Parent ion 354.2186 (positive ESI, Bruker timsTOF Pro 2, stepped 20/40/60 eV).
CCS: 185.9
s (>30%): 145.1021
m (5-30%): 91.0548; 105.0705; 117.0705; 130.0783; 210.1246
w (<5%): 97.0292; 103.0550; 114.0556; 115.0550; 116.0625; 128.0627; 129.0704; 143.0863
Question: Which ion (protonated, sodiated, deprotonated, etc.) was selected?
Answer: [M+H]+
Question: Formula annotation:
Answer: C21H27N3O2
Question: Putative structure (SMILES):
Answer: CC1(C)CC(NCC2CCOC2c2nc(C3CC3)no2)c2ccccc21
